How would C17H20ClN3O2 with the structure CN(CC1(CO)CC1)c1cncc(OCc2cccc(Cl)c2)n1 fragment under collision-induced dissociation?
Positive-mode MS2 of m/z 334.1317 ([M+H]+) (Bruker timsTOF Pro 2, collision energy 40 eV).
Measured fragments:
above 30% of base peak: m/z 125.0158 [C7H6Cl+]
5-30%: m/z 126.0669 [C5H8N3O+] 164.0823 [C8H10N3O+]
below 5%: m/z 89.0387 [C7H5+] 109.0762 136.0873 [C7H10N3+] 250.0747 [C12H13ClN3O+]
Ion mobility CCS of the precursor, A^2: 180.7
